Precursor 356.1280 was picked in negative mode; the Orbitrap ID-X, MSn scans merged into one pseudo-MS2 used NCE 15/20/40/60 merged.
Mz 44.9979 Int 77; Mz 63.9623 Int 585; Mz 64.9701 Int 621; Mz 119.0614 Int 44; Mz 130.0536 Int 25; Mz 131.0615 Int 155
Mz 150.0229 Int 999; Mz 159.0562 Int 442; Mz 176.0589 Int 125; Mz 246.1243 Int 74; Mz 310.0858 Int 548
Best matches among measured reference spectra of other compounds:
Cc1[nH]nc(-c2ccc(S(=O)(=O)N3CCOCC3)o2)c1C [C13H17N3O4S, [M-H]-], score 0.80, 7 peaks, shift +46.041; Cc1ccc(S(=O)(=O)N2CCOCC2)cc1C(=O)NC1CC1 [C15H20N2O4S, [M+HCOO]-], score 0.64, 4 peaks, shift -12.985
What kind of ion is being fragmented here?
[M+Cl]-
Molecule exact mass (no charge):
321.1590
Formulas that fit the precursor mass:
C18H19N5O (-1.1 ppm), C12H24ClF4N3 (-2.8 ppm), C15H28FNOS2 (-3.2 ppm); 12 CHNOPSFCl formulas within 5 ppm
What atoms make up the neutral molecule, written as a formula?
C18H19N5O
Candidate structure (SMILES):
O=C(NCCn1nccn1)NC(c1ccccc1)c1ccccc1
